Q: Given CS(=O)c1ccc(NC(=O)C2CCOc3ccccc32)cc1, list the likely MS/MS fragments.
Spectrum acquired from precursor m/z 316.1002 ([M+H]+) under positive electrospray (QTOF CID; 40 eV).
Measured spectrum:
strong (>30%): 105.070 133.065
medium (5-30%): 119.049 124.022 139.046 141.025
weak (<5%): 138.038 156.048
CCS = 180.4
